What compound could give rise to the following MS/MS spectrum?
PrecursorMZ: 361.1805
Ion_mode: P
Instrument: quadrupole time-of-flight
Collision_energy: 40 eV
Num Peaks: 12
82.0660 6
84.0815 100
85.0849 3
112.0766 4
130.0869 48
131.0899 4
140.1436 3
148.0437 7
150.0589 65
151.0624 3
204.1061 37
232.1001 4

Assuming [M+H]+, subtracting the adduct gives 361.1805 - 1.0073 = 360.1732 Da for the neutral.
formula_candidates=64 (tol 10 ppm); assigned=C16H28N2O5S; error=+3.7 ppm; rdbe=4
Fragments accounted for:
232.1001 C10H18NO3S+, loss of C6H11NO2
204.1061 C9H18NO2S+, loss of C7H11NO3
150.0589 C5H12NO2S+, loss of C11H17NO3
148.0437 C5H10NO2S+, loss of C11H19NO3
130.0869 C6H12NO2+, loss of C10H17NO3S
84.0815 C5H10N+, loss of C11H19NO5S; tetrahydropyridinium (piperidine type)
82.0660 C5H8N+, loss of C11H21NO5S
Fragment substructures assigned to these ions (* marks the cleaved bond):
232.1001 *C(=O)C1CCN(S(=O)(=O)CCCC)CC1
204.1061 *C1CCN(S(=O)(=O)CCCC)CC1
130.0869 *N1CCCCC1C(=O)O
Answer: C16H28N2O5S, CCCCS(=O)(=O)N1CCC(C(=O)N2CCCCC2C(=O)O)CC1
